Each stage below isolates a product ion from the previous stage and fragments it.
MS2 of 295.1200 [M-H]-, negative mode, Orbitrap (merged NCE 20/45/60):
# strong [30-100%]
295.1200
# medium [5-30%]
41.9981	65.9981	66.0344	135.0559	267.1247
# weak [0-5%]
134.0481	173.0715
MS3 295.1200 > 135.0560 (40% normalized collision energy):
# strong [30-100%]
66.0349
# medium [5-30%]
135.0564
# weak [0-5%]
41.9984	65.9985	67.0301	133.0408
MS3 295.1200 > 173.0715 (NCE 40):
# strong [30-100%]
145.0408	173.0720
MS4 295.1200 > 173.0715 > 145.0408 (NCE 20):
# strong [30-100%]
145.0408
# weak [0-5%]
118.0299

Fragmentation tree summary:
C16H15N4O2- -(C9H8N2O)-> C7H7N2O-
Question: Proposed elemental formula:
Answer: C16H16N4O2
Question: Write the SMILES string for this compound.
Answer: O=C(c1cc(=O)[nH]c(C2CC2)n1)N1CCCc2ncccc21
